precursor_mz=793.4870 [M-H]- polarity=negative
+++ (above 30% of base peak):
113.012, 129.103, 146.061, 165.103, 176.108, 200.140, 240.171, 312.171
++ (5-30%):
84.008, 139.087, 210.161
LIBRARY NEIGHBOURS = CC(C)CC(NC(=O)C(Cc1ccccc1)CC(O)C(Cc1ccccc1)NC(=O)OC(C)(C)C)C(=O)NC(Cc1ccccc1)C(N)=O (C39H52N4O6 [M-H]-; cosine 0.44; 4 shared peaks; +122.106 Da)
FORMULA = C43H66N6O8
FRAGMENTS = 240.171 C12H22N3O2-; 176.108 C11H14NO-; 165.103 C9H13N2O-; 146.061 C9H8NO-; 129.103 C6H13N2O-
RDBE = 14
SMILES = c1ccc(CC(NC(=O)c2ccc(C(C)(C)C)cc2)C(=O)NC(C)C(=O)NC(CC(C)C)C(=O)NC(CCCCN(CC)CC)C(=O)NC(CO)C(=O)OC)cc1
INSTRUMENT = Orbitrap ID-X
COLLISION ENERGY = NCE 60
